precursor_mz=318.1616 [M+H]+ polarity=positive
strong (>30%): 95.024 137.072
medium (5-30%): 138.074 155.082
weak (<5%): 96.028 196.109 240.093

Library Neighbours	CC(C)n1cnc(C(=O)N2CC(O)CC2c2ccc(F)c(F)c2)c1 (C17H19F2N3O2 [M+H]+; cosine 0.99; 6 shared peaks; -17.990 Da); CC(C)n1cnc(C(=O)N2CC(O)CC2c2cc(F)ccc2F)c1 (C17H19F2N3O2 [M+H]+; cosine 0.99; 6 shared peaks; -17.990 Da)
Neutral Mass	317.1540
Formula	C17H20FN3O2
Precursor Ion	C17H21FN3O2+
Fragments	95.024 C4H3N2O+
Smiles	CC(C)n1cnc(C(=O)N2CC(O)CC2c2ccc(F)cc2)c1
Name	5-(4-fluorophenyl)-1-[1-(propan-2-yl)-1H-imidazole-4-carbonyl]pyrrolidin-3-ol
Instrument	Bruker timsTOF Pro 2
Collision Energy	40 eV
Ccs	172.8
